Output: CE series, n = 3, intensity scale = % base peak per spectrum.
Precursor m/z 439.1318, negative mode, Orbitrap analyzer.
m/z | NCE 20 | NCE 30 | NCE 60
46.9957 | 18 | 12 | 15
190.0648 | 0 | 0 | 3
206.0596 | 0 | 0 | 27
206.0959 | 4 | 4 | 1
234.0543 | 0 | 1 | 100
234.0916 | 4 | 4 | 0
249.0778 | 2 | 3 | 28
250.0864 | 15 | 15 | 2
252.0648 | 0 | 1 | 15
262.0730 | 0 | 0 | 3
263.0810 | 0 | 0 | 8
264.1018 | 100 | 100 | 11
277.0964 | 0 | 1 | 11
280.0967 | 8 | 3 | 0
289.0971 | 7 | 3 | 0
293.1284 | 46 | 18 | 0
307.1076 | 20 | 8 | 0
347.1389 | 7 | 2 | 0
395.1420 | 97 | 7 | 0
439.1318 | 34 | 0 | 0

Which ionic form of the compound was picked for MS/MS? [M-H]-
Fragment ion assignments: 395.1420 C22H23N2O3S-, 307.1076 C18H15N2O3-, 293.1284 C18H17N2O2-, 264.1018 C17H14NO2-, 250.0864 C16H12NO2-, 46.9957 CH3S-
Chemical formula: C23H24N2O5S
Which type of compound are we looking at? Organoheterocyclic compounds > Quinolines and derivatives > Phenylquinolines
Deduced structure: COc1ccc(-c2cc(C(=O)NC(CCSC)C(=O)O)c3ccccc3n2)cc1OC
